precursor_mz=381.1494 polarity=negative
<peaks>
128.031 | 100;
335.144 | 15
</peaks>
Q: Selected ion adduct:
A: [M+HCOO]-
Q: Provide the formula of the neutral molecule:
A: C15H18F2N6O
Q: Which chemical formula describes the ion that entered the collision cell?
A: C16H19F2N6O3-
Q: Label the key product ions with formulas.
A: 335.144 C15H17F2N6O-, 128.031 C6H4F2N-
Q: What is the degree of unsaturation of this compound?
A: 9
Q: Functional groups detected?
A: urea, benzene ring, pyrimidine, aryl fluoride
Q: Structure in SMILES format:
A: CN(C)c1ncc(NC(=O)Nc2cc(F)cc(F)c2)c(N(C)C)n1
Q: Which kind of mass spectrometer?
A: Orbitrap ID-X
Q: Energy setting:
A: 20% (normalized)
